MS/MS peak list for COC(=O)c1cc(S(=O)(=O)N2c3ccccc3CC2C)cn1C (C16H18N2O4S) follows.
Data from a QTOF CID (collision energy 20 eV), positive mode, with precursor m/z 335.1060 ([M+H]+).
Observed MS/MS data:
high, >30%: [133.089 [C9H11N+]]
mid, 5-30%: [118.065 [C8H8N+] 132.081 [C9H10N+]]
CCS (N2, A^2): 170.8
